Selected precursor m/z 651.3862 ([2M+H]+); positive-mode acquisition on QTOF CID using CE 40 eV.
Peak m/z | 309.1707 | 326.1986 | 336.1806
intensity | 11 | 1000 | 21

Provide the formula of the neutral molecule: C18H23N5O
Any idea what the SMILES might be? O=C(C1CCc2nncn2C1)N1CCNC(Cc2ccccc2)C1
